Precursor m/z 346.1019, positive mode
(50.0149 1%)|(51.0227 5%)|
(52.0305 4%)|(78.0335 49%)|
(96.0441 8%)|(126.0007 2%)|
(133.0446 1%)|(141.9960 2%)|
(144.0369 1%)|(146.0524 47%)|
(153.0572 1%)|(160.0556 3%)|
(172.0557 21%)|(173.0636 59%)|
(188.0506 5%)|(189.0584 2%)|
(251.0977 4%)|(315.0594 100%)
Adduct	[M+H]+
Candidate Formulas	C9H17F6N3O2S (+0.2 ppm), C17H16FN3O2S (-0.3 ppm), C15H10F3N7 (-1.0 ppm), C13H19ClF3NO4 (-2.5 ppm), C8H16F5N3O6 (-3.8 ppm); 42 CHNOPSFCl formulas within 5 ppm
Formula	C17H16FN3O2S
Neutral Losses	CH5N (methylamine) to 315.0594
Groups	secondary amine; benzene ring; pyridine; aryl fluoride
Name	Vonoprazan
Smiles	CNCc1cc(-c2ccccc2F)n(S(=O)(=O)c2cccnc2)c1
Instrument	Orbitrap ID-X
Collision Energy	NCE 15/20/60 merged
